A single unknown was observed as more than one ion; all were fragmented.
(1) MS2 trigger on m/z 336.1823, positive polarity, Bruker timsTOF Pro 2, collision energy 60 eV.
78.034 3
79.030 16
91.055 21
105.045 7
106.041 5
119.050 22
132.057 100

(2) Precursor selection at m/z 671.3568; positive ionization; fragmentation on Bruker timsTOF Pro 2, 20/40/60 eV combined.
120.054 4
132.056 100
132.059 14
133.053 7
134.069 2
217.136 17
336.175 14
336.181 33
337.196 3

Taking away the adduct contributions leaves 335.1750 from 336.1823 as [M+H]+; 335.1748 from 671.3568 as [2M+H]+.
Q: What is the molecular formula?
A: C19H21N5O
Q: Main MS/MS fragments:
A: from the [M+H]+ precursor, 132.057 C7H6N3+; 119.050 C8H7O+; 105.045 C6H5N2+; 91.055 C7H7+; 78.034 C5H4N+
Q: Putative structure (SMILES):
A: Cc1ccc(C(=O)N2CCN(Cc3cnc4cnccn34)CC2)cc1
